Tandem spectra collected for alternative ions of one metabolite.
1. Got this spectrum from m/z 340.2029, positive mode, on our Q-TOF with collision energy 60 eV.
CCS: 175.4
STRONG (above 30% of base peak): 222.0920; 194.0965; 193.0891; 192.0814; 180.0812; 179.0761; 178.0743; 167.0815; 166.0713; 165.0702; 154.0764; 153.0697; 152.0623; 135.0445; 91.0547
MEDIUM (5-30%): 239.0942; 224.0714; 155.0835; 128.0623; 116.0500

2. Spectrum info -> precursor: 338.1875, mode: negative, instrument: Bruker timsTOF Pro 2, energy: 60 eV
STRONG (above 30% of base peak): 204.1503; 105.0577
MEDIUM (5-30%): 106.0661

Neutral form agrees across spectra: 339.1956 from 340.2029 as [M+H]+, 339.1948 from 338.1875 as [M-H]-.
formula: C20H25N3O2
fragments: from the [M-H]- precursor, 204.1503 C12H18N3-; 106.0661 C7H8N-; 105.0577 C7H7N-
smiles: CN1CCN(Cc2cccc(NCc3cccc(C(=O)O)c3)c2)CC1
